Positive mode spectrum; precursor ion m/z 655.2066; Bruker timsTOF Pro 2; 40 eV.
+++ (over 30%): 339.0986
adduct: [2M+Na]+
formula: C14H13FN6O2
